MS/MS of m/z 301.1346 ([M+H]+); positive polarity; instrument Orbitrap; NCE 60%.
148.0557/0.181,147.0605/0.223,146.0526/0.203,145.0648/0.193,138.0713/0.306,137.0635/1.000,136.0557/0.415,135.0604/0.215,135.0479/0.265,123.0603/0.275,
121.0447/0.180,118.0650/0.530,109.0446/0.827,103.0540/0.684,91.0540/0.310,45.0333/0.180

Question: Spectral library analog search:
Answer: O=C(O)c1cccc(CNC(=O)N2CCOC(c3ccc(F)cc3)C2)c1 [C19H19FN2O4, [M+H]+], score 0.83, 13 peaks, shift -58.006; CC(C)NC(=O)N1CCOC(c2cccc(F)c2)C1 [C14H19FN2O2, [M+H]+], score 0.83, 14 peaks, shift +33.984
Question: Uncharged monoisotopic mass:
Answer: 300.1274
Question: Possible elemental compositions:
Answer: C17H17FN2O2 (-0.3 ppm), C13H26Cl2O3 (+4.7 ppm), C10H14F2N8O (+4.9 ppm); 19 CHNOPSFCl formulas within 5 ppm
Question: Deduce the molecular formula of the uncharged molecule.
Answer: C17H17FN2O2
Question: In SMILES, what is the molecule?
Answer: O=C(Nc1ccccc1)N1CCOC(c2ccc(F)cc2)C1
